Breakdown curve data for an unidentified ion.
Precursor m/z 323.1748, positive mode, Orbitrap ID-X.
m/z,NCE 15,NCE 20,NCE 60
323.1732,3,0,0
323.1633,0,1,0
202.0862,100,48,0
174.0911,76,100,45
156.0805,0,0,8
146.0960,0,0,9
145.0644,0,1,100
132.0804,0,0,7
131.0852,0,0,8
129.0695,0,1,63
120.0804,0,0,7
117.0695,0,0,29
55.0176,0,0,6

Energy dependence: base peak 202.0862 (C12H12NO2+) at low CE -> 145.0644 (C10H9O+) at high CE.
- Which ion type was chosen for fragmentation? [M+H]+
- Which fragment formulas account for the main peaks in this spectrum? 202.0862 C12H12NO2+, 174.0911 C11H12NO+, 145.0644 C10H9O+, 129.0695 C10H9+, 117.0695 C9H9+
- Which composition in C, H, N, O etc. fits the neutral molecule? C20H22N2O2
- Compound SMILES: Cc1ccc(NC(=O)CN2CC(c3ccccc3)CC2=O)cc1C
